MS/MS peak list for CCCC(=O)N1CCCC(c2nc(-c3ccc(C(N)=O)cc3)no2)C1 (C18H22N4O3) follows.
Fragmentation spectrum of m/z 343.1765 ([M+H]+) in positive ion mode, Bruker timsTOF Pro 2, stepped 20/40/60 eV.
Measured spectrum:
mzs: [82.065,84.081,112.076,154.123,162.067,173.072,182.118,201.103,256.108,273.135,326.150,343.177]
intensities: [24,647,323,79,38,34,132,39,77,1000,69,709]
ann: ["C5H8N+","C5H10N+","C6H10NO+","C9H16NO+","C8H8N3O+","C10H9N2O+",null,"C12H13N2O+","C14H14N3O2+","C14H17N4O2+","C18H20N3O3+","C18H23N4O3+"]
Ion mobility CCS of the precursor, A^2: 183.8
